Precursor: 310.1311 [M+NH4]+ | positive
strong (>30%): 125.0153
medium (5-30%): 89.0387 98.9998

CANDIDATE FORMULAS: C15H17ClN2O2 (-2.0 ppm), C11H13ClN8 (+7.2 ppm), C13H22ClO3P (-7.6 ppm), C13H13F5N2 (-9.0 ppm); 44 CHNOPSFCl formulas within 10 ppm
FORMULA: C15H17ClN2O2
FRAGMENTS: 125.0153 C7H6Cl+, 89.0387 C7H5+
GROUPS: amide, lactam, benzene ring, aryl chloride
SMILES: CN1C(=O)CCCC1C(=O)N1CCc2cc(Cl)ccc21
INSTRUMENT: Bruker timsTOF Pro 2
COLLISION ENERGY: 60 eV
CCS: 240.3
